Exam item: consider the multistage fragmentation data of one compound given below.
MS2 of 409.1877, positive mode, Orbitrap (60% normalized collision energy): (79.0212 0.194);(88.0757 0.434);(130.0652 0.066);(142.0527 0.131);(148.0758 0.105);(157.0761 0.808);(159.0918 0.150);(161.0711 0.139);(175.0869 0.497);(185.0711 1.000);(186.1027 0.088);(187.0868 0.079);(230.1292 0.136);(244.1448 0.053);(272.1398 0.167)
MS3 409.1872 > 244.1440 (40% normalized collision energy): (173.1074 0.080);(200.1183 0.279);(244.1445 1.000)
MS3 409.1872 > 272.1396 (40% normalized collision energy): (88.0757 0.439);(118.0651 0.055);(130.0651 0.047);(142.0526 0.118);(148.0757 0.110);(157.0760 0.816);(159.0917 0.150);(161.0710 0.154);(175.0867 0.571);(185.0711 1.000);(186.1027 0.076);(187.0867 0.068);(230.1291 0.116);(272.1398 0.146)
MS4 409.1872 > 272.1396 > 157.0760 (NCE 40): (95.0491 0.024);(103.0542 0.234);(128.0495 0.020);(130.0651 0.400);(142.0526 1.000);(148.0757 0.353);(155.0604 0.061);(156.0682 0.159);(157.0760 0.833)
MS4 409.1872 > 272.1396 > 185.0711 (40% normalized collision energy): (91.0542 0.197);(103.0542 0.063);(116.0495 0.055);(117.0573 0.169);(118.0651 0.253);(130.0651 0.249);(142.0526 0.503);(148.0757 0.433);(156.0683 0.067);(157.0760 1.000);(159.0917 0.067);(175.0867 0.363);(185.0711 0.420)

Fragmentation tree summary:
C22H25N4O4+ -(C8H7NO3)-> C14H18N3O+
C22H25N4O4+ -(C7H7NO2)-> C15H18N3O2+ -(C5H9NO2)-> C10H9N2+
C22H25N4O4+ -(C7H7NO2)-> C15H18N3O2+ -(C4H9NO)-> C11H9N2O+
1. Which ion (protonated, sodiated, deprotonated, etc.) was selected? [M+H]+
2. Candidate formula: C22H24N4O4
3. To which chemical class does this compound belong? Organoheterocyclic compounds > Pyridopyrimidines
4. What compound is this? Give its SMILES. Cc1cc(C(C)Nc2ccccc2C(=O)O)c2nc(N3CCOCC3)cc(=O)n2c1
